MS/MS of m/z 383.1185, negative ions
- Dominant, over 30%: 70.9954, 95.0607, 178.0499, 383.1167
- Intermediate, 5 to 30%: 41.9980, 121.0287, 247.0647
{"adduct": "[M-H]-", "formula": "C19H20N4O3S", "diagnostic_ions": "41.9980 = cyanate", "groups": "ester, amide, methoxy, benzene ring, pyrazole, thiazole", "smiles": "COC(=O)c1ccc(C(=O)NCCc2csc(-n3nc(C)cc3C)n2)cc1", "instrument": "Orbitrap ID-X", "collision_energy": "merged NCE 20/30/60"}
